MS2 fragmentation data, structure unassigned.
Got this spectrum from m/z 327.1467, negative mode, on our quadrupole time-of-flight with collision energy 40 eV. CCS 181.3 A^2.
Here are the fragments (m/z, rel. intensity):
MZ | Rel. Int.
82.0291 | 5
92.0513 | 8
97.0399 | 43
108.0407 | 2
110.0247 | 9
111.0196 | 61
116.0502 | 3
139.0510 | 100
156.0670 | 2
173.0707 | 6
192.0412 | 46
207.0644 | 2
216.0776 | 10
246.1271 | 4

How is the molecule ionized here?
[M-H]-
From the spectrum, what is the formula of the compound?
C17H20N4O3
Connectivity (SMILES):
CCN(C(=O)Nc1cc(C)no1)C1CCN(c2ccccc2)C1=O
